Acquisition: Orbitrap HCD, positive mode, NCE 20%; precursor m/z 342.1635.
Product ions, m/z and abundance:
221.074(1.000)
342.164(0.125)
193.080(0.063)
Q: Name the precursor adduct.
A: [M+H]+
Q: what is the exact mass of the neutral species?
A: 341.1562
Q: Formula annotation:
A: C19H23N3OS
Q: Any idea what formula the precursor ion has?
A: C19H24N3OS+
Q: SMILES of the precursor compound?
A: Cc1ccc(C)c(NC(=O)CSc2nc(C)c3c(n2)CCCC3)c1
